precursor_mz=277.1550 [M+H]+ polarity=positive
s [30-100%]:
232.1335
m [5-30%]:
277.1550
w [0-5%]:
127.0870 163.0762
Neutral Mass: 276.1474
Candidate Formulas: C15H20N2O3 (+1.2 ppm), C13H22F2N2S (+2.0 ppm), C12H21FN2O4 (-2.9 ppm), C10H21ClN6O (+4.3 ppm); 13 CHNOPSFCl formulas within 10 ppm
Formula: C15H20N2O3
Precursor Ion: C15H21N2O3+
Fragments: 232.1335 C14H18NO2+, 163.0762 C10H11O2+
Groups: ester, amide, methoxy, tertiary amine, benzene ring, pyrrolidine
Smiles: COC(=O)c1ccc(CCN2CCCC2C(N)=O)cc1
Instrument: Bruker timsTOF Pro 2
Collision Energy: 20 eV
Ccs: 167.6
